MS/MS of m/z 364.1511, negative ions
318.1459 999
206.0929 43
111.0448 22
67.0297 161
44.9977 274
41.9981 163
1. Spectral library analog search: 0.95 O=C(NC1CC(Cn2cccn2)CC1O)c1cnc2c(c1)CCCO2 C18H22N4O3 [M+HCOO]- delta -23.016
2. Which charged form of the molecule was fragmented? [M+HCOO]-
3. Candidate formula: C16H21N3O4
4. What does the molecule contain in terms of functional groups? amide, alcohol, methoxy, furan, imidazole
5. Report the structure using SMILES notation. COCc1ccc(C(=O)NC2CC(Cn3ccnc3)CC2O)o1
6. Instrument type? Orbitrap ID-X
7. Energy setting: NCE 15/20/60 merged
